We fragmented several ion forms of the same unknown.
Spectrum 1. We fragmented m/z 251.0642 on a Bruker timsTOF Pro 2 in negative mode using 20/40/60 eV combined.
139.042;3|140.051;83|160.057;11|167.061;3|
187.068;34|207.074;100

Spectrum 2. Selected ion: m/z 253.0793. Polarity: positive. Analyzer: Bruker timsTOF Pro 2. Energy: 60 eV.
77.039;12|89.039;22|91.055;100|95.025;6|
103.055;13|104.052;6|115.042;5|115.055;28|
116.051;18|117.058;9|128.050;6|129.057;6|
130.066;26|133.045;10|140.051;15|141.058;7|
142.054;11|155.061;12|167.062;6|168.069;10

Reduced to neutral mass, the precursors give 252.0715 from 251.0642 as [M-H]-, 252.0720 from 253.0793 as [M+H]+.
Formula	C12H10F2N2O2
Fragments	from the [M+H]+ precursor, 168.069 C11H8N2+; 141.058 C10H7N+; 89.039 C7H5+; 77.039 C6H5+
Smiles	Cc1ccccc1-n1ncc(C(=O)O)c1C(F)F
